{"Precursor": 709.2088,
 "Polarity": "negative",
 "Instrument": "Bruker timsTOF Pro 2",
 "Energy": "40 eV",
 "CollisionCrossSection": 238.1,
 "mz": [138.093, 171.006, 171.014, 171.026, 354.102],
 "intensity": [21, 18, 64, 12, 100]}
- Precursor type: [2M-H]-
- Write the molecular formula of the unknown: C16H21NO6S
- Precursor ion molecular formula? C32H41N2O12S2-
- Assign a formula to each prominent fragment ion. 354.102 C16H20NO6S-, 138.093 C8H12NO-
- What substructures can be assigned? carboxylic acid, amide, sulfone, methoxy, benzene ring, pyrrolidine
- Inferred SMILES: COc1ccc(S(=O)(=O)CC(C)C(=O)N2CCCC2C(=O)O)cc1
